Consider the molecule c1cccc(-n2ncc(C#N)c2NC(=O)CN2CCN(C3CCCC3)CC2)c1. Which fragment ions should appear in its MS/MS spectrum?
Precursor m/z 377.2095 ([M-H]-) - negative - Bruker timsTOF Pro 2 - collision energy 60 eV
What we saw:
MAJOR (>30%) at m/z 209.047 [C11H5N4O-] 133.016 [C5HN4O-] 90.010 [C4N3-].
MODERATE (5-30%) at m/z 252.090 [C13H10N5O-] 183.067 [C10H7N4-] 182.060 181.052 [C10H5N4-] 91.018.
CCS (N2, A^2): 199.9
